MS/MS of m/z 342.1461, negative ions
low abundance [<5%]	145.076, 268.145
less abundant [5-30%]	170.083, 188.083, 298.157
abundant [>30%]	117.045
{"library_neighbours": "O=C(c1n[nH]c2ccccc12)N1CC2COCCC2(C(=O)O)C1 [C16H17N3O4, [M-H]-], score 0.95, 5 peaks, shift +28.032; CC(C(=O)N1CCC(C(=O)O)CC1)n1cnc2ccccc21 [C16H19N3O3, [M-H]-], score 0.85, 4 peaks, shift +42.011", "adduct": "[M-H]-", "candidate_formulas": "C18H21N3O4 (+0.5 ppm), C11H18F5N7 (-2.9 ppm), C19H22FN3S (+4.5 ppm), C16H18FN7O (-6.7 ppm), C18H21F4NO (-7.4 ppm); 51 CHNOPSFCl formulas within 10 ppm", "formula": "C18H21N3O4", "fragments": "298.157 C17H20N3O2-, 188.083 C10H10N3O-, 170.083 C8H12NO3-, 117.045 C7H5N2-", "neutral_losses": "CO2 (carbon dioxide) to 298.157", "smiles": "CC(C(=O)N1CC2COCCC2(C(=O)O)C1)n1cnc2ccccc21", "instrument": "Bruker timsTOF Pro 2", "collision_energy": "40 eV", "ccs": "186.4"}
